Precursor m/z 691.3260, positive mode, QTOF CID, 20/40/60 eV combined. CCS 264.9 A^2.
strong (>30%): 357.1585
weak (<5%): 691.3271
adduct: [2M+Na]+
neutral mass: 334.1681
formula: C21H22N2O2
fragments: 357.1585 C21H22N2NaO2+
